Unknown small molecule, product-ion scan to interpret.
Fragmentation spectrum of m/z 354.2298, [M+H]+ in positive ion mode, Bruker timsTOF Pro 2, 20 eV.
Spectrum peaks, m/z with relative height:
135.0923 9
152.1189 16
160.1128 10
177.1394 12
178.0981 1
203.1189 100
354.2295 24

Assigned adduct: [M+H]+. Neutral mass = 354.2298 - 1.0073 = 353.2225 Da.
Accurate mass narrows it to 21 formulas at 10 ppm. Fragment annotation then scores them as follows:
C17H28FN5O2 -0.5 ppm, 100%
C12H29ClFN9 +1.9 ppm, 68%
C18H32N3O2P -2.0 ppm, 100%
C20H27N5O +2.7 ppm, 100%
C17H31N5OS -6.8 ppm, 100%
Coverage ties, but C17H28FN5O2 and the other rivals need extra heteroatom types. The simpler C20H27N5O is right (+2.7 ppm; RDBE 10).
Key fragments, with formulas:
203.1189 C12H15N2O+, loss of C8H13N3
177.1394 C11H17N2+, loss of C9H11N3O
160.1128 C11H14N+, loss of C9H14N4O
152.1189 C8H14N3+, loss of C12H14N2O
135.0923 C8H11N2+, loss of C12H17N3O
The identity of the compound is Cn1ncc(C2CC2)c1CNC(=O)NC1CCCC1Cc1ccccn1, formula C20H27N5O.
